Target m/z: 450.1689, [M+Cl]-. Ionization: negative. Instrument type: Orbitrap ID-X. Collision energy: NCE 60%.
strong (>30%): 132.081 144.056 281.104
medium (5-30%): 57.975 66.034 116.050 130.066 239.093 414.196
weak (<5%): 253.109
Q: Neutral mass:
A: 415.2008
Q: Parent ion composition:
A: C24H25ClN5O2-
Q: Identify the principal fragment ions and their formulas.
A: 281.104 C15H13N4O2-, 253.109 C14H13N4O-, 239.093 C13H11N4O-, 144.056 C8H6N3-, 132.081 C9H10N-, 130.066 C9H8N-, 116.050 C8H6N-, 66.034 C4H4N-
Q: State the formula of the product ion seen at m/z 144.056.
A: C8H6N3-
Q: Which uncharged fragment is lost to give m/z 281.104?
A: C9H12ClN
Q: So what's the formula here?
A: C24H25N5O2
Q: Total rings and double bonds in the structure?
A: 15
Q: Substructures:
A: amide; benzene ring; pyridine; piperidine; pyrazole
Q: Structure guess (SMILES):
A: CC1Cc2ccccc2N1C(=O)C1CCN(C(=O)c2cc(-c3ccncc3)n[nH]2)CC1
Q: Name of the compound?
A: 2-METHYL-1-{1-[5-(PYRIDIN-4-YL)-1H-PYRAZOLE-3-CARBONYL]PIPERIDINE-4-CARBONYL}-2,3-DIHYDRO-1H-INDOLE
